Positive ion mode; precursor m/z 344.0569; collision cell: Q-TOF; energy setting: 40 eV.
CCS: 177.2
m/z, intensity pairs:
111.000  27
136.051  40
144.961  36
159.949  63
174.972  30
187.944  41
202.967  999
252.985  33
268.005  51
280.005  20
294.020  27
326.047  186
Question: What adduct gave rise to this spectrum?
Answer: [M+H]+
Question: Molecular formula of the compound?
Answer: C14H15Cl2N3O3
Question: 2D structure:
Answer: COCCn1ccc(NC(=O)c2cc(Cl)c(Cl)cc2OC)n1
